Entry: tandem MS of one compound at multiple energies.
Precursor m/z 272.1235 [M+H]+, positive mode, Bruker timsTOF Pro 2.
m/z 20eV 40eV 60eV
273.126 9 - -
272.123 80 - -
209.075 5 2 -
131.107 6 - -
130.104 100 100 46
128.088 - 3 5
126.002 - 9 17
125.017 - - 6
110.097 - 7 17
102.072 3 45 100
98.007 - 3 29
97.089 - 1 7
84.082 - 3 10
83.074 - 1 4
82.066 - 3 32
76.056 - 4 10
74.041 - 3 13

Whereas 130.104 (C7H13FN+) is the most intense fragment under gentle conditions, 102.072 (C5H9FN+) prevails under harsh ones.
Formula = C12H18FN3OS
Smiles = Cc1cc(C(=O)NC2CCCN(CCF)C2)ns1
